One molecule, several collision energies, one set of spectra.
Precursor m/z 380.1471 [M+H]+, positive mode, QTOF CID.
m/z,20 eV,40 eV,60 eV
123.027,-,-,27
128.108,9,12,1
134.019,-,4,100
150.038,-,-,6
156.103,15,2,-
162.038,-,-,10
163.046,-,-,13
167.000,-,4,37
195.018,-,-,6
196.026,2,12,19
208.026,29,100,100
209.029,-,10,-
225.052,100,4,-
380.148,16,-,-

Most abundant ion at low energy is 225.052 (C10H13N2S2+); at high energy it is 208.026 (C10H10NS2+).
FRAGMENTS: 225.052 C10H13N2S2+; 208.026 C10H10NS2+; 196.026 C9H10NS2+; 163.046 C9H9NS+; 156.103 C8H14NO2+; 128.108 C7H14NO+
FORMULA: C18H25N3O2S2
NAME: 2-(2,2-dimethylpropanamido)-N-{2-[5-(2-methyl-1,3-thiazol-4-yl)thiophen-2-yl]ethyl}propanamide
SMILES: Cc1nc(-c2ccc(CCNC(=O)C(C)NC(=O)C(C)(C)C)s2)cs1
